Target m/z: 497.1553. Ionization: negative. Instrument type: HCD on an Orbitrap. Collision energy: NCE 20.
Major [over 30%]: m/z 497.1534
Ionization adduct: [M-H]-. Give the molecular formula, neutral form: C24H21F3N6O3. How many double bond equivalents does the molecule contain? 16.
